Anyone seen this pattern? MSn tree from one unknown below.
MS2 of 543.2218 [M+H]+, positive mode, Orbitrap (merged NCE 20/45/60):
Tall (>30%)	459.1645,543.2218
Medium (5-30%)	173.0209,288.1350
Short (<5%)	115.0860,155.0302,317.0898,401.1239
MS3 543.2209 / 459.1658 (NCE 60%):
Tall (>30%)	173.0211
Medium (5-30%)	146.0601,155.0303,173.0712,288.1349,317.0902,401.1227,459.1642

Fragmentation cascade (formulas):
C28H30F3N4O4+, minus C5H8O gives C23H22F3N4O3+
formula	C28H29F3N4O4
smiles	Cc1ncc(NC(=O)c2cccc(C(F)(F)F)c2)cc1-c1cnc(OC2CCOCC2)c(N2CCOCC2)c1
